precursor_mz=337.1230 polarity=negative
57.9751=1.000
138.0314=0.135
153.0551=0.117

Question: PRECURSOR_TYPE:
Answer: [M-H]-
Question: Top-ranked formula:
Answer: C16H22N2O4S
Question: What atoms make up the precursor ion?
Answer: C16H21N2O4S-
Question: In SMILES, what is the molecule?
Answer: C(=S)(NC(=O)c1cc(OC)c(OC)c(OC)c1)N1CCCCC1
Question: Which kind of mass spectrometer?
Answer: Orbitrap ID-X
Question: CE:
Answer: NCE 60
